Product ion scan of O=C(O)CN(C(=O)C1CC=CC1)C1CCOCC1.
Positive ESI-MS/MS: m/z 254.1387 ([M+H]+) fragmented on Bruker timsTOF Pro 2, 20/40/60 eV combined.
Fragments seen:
| m/z | rel. int. | ion |
|---|---|---|
| 65.0389 | 2 | C5H5+ |
| 67.0547 | 24 | C5H7+ |
| 85.0656 | 3 | C5H9O+ |
| 88.0398 | 18 | C3H6NO2+ |
| 95.0496 | 8 | C6H7O+ |
| 114.0916 | 8 | C6H12NO+ |
| 160.0972 | 100 | C7H14NO3+ |
| 254.1386 | 2 | C13H20NO4+ |
